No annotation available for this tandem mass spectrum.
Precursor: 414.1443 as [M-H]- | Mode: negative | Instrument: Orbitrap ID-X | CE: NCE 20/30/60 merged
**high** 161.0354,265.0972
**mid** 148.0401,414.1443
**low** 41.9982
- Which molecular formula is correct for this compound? C24H21N3O4
- Translate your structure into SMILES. O=C(NO)c1ccc(Cn2c(=O)n(CCc3ccccc3)c(=O)c3ccccc32)cc1
